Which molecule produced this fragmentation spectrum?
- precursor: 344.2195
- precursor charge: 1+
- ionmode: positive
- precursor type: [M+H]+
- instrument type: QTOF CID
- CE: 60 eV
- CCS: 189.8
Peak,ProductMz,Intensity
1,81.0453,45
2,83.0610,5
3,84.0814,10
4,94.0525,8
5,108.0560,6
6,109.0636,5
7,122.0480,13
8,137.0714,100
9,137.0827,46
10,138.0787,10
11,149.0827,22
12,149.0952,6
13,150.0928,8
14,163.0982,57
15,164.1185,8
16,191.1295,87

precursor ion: C17H26N7O+
fragments: 191.1295 C10H15N4+; 163.0982 C8H11N4+; 137.0827 C6H9N4+; 137.0714 C7H9N2O+; 81.0453 C4H5N2+
formula: C17H25N7O
groups: amide, aniline nitrogen, pyrrolidine, pyrazole, pyrimidine
smiles: n1cnc(NC)cc1N1CCCC1CNC(=O)c1cc(C(C)C)[nH]n1
